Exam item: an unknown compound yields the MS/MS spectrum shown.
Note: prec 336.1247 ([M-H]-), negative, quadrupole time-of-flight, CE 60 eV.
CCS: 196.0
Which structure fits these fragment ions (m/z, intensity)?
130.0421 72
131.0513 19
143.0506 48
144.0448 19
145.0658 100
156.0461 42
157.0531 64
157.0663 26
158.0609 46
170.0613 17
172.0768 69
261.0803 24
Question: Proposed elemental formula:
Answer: C20H19NO4
Question: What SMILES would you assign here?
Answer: COc1ccc2c(c1)C1(CC1)CN(C(=O)c1ccc(C(=O)O)cc1)C2
